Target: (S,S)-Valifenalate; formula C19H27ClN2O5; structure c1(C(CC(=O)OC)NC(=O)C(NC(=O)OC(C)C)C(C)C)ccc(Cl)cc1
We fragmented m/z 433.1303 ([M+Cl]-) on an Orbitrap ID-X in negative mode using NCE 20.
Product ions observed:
strong (>30%): 141.0665 [C6H9N2O2-] 337.0948 [C16H18ClN2O4-]
medium (5-30%): 295.1289
